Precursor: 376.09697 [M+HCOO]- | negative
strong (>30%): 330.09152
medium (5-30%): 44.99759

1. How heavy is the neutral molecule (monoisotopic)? 331.0991
2. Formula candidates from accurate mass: C14H19FNO5P (+0.8 ppm), C16H17N3O3S (-0.9 ppm), C9H11F6N7 (+2.3 ppm), C12H20ClF2NO5 (-3.1 ppm); 34 CHNOPSFCl formulas within 5 ppm
3. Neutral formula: C16H17N3O3S
4. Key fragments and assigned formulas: 330.09152 C16H16N3O3S-, 44.99759 CHO2-
5. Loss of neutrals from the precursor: CH2O2 (formic acid from the adduct) to 330.09152
6. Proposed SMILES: COC(=O)c1ccc(C(=O)NC2CCN(c3nccs3)C2)cc1
7. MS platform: Orbitrap ID-X
8. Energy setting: 20% (normalized)
